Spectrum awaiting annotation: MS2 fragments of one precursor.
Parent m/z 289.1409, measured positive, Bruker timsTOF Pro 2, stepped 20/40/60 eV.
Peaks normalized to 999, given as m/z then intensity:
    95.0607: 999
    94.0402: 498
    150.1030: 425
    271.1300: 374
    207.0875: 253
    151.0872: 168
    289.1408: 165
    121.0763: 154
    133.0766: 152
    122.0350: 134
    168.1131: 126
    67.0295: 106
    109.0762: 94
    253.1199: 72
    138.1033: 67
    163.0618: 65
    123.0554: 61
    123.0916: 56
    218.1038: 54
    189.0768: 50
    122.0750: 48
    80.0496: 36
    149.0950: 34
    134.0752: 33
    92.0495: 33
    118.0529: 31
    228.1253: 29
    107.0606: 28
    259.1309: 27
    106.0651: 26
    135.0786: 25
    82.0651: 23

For [M+H]+ the neutral molecule weighs 289.1409 - 1.0073 = 288.1336.
Within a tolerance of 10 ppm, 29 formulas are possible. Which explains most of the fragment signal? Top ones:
C13H16N6O2 +0.5 ppm, 96%
C10H17FN6O3 -3.4 ppm, 88%
C11H21N4O3P -5.2 ppm, 88%
Selected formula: C13H16N6O2 (error +0.5 ppm, RDBE 9).
Interpretation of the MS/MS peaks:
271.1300 C13H15N6O+, loss of water (H2O)
207.0875 C9H11N4O2+, loss of C4H6N2
150.1030 C8H12N3+, loss of C5H5N3O2
95.0607 C5H7N2+, loss of C8H10N4O2
94.0402 C4H4N3+, loss of C9H13N3O2
Structural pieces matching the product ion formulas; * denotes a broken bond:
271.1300 *CCC(NC(=O)c1nccnc1N)C(*)c1cnn(C)c1
207.0875 *C1OCCC1NC(=O)c1nccnc1N
95.0607 *C(*)c1cnn(C)c1
94.0402 *c1nccnc1N
The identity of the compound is Cn1cc(C2OCCC2NC(=O)c2nccnc2N)cn1, formula C13H16N6O2.
